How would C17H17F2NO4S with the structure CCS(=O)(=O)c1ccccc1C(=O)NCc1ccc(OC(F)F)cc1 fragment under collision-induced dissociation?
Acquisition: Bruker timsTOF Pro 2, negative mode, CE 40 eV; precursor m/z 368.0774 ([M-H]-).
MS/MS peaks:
63.9632 53 O2S-
77.0400 7 C6H5-
93.0023 81 C2H5O2S-
93.0346 4 C6H5O-
141.0018 100 C6H5O2S-
143.0310 6 C7H5F2O-
169.0330 13 C8H9O2S-
169.0391 3
170.0423 3 C8H6F2NO-
195.0117 7 C9H7O3S-
198.0385 5
276.0848 20 C15H12F2NO2-
